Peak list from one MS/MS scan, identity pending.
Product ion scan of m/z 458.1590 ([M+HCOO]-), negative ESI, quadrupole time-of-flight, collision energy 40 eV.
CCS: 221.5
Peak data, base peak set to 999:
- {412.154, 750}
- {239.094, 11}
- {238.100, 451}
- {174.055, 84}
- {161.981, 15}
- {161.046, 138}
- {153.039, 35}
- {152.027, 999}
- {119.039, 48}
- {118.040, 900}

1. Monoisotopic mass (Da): 413.1619
2. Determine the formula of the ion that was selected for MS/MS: C22H25ClN5O4-
3. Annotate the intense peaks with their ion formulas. 412.154 C21H23ClN5O2-; 152.027 C8H7ClN-; 118.040 C6H4N3-
4. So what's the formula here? C21H24ClN5O2
5. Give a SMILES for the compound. n1cccc2c(C(=O)NCC(c3ccc(Cl)cc3)N3CCOC(C)(C)C3)cnn12
6. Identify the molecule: N-[2-(4-chlorophenyl)-2-(2,2-dimethylmorpholin-4-yl)ethyl]pyrazolo[1,5-b]pyridazine-3-carboxamide
